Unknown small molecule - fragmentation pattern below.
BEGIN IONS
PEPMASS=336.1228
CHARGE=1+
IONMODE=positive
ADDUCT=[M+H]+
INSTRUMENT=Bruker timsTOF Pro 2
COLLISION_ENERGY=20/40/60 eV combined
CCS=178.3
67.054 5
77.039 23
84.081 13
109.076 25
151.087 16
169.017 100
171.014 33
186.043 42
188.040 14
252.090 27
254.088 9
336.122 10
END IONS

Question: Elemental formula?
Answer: C15H18ClN5O2
Question: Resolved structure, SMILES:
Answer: Cc1nc(C2(NC(=O)c3[nH]nc(C4CC4)c3Cl)CCCC2)no1
